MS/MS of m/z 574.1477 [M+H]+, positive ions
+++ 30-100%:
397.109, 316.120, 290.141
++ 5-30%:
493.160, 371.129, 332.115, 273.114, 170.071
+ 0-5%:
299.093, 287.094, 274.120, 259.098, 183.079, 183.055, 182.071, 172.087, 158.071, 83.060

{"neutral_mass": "573.1406", "formula": "C25H22F3N7O4S", "fragments": "493.160 C25H20F3N6O2+, 172.087 C10H10N3+, 170.071 C10H8N3+", "smiles": "CN(c1ccc(NC(=O)Nc2ccc(OC(F)(F)F)cc2)cc1)c1ccnc(Nc2cccc(S(N)(=O)=O)c2)n1", "instrument": "Orbitrap ID-X", "collision_energy": "NCE 45%"}
